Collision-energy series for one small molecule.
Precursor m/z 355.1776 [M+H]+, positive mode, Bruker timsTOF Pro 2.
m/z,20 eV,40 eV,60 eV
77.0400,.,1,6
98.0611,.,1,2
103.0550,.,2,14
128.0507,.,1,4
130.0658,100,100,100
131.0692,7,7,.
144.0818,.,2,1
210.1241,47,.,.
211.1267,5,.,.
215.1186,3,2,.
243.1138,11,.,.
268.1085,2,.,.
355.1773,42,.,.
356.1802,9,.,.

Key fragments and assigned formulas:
243.1138 C14H15N2O2+, 210.1241 C10H16N3O2+, 130.0658 C9H8N+
What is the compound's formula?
C19H22N4O3
Propose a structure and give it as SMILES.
CC(C)c1nnc(C2COCCN2C(=O)Cn2ccc3ccccc32)o1
